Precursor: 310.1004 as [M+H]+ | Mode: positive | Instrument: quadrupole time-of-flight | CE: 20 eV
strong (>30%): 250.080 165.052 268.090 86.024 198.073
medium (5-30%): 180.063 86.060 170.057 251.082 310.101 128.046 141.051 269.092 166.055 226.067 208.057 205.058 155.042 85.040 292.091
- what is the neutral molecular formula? C14H13F2N3O3
- Substructure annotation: amide; alcohol; benzene ring; pyrrolidine; aryl fluoride
- Propose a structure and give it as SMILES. C1C(O)CC(c2ccc(F)c(F)c2)N1C(=O)c1noc(C)n1
